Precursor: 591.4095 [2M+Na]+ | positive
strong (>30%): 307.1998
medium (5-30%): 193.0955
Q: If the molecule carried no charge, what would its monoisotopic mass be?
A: 284.2100
Q: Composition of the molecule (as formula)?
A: C15H28N2O3
Q: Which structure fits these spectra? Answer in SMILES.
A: CCCC(O)(CCC)CC(=O)N1CCCNC(=O)C1C
Q: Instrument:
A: Bruker timsTOF Pro 2
Q: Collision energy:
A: 40 eV
Q: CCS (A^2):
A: 236.7
